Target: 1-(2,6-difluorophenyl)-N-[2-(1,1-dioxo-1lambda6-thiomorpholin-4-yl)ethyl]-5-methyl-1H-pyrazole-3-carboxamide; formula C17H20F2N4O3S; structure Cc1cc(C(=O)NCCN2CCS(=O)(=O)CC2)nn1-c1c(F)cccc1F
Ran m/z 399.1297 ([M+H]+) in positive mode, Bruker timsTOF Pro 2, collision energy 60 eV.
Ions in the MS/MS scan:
264.0951: 5 (C13H12F2N3O+)
221.0560: 55
220.0683: 100 (C11H8F2N3+)
178.0344: 5
173.0514: 5 (C10H6FN2+)
154.0462: 3
152.0311: 10
140.0313: 8
Collision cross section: 197.4
